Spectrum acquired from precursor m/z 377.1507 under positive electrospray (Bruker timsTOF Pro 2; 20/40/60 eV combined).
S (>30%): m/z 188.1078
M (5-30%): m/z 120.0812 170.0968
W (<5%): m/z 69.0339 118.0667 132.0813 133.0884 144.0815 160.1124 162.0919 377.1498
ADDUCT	[M+H]+
FORMULA	C22H20N2O4
GROUPS	amide, lactam, benzene ring
SMILES	CC(NC(=O)c1cc(=O)c2ccccc2o1)c1ccc(N2CCCC2=O)cc1
